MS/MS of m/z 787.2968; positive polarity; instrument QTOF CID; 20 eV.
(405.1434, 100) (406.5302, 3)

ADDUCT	[2M+Na]+
FORMULA	C21H22N2O5
